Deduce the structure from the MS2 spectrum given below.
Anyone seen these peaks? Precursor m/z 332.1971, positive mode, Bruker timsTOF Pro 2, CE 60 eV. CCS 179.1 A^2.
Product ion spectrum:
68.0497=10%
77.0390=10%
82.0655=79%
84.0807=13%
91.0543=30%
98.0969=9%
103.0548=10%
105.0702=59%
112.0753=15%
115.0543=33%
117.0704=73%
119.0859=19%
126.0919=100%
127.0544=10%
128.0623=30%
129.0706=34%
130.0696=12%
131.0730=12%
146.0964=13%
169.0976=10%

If [M+H]+ is correct, the neutral compound is 332.1971 - 1.0073 = 331.1898 Da.
Note: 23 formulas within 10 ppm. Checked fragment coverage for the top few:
C18H25N3O3 +0.7 ppm, 98%
C12H26N7O2P +3.8 ppm, 85%
C11H22FN9O2 +5.4 ppm, 85%
C14H21N9O +8.8 ppm, 96%
Most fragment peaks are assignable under C18H25N3O3, so it is kept (+0.7 ppm, RDBE 8).
Assign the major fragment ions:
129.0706 C10H9+, loss of C8H17N3O3
128.0623 C10H8+, loss of C8H18N3O3
126.0919 C7H12NO+, loss of C11H14N2O2
117.0704 C9H9+, loss of C9H17N3O3
115.0543 C9H7+, loss of C9H19N3O3
105.0702 C8H9+, loss of C10H17N3O3
82.0655 C5H8N+, loss of C13H18N2O3
Answer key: 1-{[(3S)-3,4-dihydro-1H-2-benzopyran-3-yl]methyl}-3-[(1-methyl-2-oxopiperidin-4-yl)methyl]urea (C18H25N3O3); SMILES CN1CCC(CNC(=O)NCC2Cc3ccccc3CO2)CC1=O
